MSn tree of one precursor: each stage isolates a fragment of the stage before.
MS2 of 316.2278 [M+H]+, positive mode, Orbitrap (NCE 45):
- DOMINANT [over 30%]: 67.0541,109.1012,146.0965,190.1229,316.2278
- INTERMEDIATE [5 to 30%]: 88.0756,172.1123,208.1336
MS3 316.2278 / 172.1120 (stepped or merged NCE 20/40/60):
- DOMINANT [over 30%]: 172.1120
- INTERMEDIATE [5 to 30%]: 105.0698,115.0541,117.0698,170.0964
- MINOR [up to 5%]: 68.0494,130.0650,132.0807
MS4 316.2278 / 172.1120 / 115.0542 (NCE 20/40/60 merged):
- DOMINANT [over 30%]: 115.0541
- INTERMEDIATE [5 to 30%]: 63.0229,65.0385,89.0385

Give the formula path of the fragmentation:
C20H30NO2+, minus C8H16O2 gives C12H14N+, minus C3H7N gives C9H7+
Question: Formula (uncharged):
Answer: C20H29NO2
Question: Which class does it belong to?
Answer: Tetrahydroisoquinolines
Question: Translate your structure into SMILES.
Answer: OC(COCC1CC2CCC1C2)CN1CCc2ccccc2C1
